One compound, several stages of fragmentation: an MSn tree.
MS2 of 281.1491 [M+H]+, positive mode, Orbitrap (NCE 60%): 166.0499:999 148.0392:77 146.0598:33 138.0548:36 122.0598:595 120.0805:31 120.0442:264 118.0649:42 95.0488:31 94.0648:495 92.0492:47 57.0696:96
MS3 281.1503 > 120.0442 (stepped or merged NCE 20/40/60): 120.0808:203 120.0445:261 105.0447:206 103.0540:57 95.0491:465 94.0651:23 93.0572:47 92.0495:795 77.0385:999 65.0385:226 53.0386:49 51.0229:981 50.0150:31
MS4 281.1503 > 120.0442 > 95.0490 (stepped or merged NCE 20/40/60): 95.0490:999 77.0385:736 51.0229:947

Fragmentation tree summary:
C14H21N2O4+ -(C7H15NO3)-> C7H6NO+
Write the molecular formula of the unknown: C14H20N2O4
Canonical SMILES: CC(C)(C)OC(=O)Nc1ccc(C(N)CC(=O)O)cc1
